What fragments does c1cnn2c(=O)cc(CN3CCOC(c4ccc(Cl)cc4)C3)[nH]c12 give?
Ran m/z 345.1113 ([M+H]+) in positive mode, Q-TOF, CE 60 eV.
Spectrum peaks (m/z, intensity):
strong (>30%): 120.056 [C6H6N3+] 130.066 [C9H8N+] 166.043 [C9H9ClN+]
medium (5-30%): 103.055 [C8H7+] 123.056 125.016 [C7H6Cl+] 139.032 [C8H8Cl+] 164.027 [C9H7ClN+]
